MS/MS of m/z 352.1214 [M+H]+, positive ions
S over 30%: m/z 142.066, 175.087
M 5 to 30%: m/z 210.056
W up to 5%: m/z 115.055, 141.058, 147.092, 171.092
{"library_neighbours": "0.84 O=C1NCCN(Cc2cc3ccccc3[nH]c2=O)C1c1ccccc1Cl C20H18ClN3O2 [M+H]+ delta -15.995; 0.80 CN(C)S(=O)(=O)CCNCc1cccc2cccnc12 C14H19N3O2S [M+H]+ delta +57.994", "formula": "C20H18ClN3O", "precursor_ion": "C20H19ClN3O+", "smiles": "c12cccnc1c(CN1CCNC(=O)C1c1ccccc1Cl)ccc2", "instrument": "Bruker timsTOF Pro 2", "collision_energy": "40 eV", "ccs": "176.1"}
